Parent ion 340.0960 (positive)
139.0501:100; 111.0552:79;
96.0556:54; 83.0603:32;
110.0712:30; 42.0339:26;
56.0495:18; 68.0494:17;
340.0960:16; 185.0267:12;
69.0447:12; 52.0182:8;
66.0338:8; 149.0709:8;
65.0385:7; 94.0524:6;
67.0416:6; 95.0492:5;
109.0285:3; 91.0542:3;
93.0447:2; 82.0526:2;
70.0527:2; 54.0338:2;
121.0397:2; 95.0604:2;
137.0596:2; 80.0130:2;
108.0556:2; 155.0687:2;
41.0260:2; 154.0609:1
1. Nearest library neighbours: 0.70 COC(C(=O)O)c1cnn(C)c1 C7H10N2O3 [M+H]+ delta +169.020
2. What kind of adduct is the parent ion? [M+H]+
3. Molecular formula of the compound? C14H17N3O5S
4. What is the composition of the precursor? C14H18N3O5S+
5. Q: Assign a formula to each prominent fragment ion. 139.0501 C6H7N2O2+; 111.0552 C5H7N2O+; 110.0712 C5H8N3+; 96.0556 C4H6N3+; 83.0603 C4H7N2+
6. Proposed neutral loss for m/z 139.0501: C8H11NO3S
7. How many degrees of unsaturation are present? 8
8. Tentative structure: CCOc1ccc(S(=O)(=O)NC(C(=O)O)c2cnn(C)c2)cc1
9. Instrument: Orbitrap ID-X, MSn scans merged into one pseudo-MS2
10. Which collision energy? merged NCE 20/30/40/60
